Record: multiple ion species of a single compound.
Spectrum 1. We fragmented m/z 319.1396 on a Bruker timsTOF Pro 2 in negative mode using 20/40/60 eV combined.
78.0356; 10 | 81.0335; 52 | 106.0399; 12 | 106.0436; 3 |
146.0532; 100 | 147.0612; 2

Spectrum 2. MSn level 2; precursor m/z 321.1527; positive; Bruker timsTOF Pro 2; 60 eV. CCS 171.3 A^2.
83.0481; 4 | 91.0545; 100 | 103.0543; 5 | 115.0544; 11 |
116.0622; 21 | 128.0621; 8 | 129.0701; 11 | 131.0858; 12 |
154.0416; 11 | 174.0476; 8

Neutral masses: 320.1469 from 319.1396 as [M-H]-, 320.1454 from 321.1527 as [M+H]+.
MolecularFormula:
C16H18F2N4O
Interpreted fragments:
from the [M+H]+ precursor, 154.0416 C6H5FN3O+, 131.0858 C10H11+, 129.0701 C10H9+, 115.0544 C9H7+, 91.0545 C7H7+
Give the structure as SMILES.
O=C(NCC1CC1c1ccccc1)Nc1ccn(CC(F)F)n1
What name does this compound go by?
1-[1-(2,2-difluoroethyl)-1H-pyrazol-3-yl]-3-[(2-phenylcyclopropyl)methyl]urea
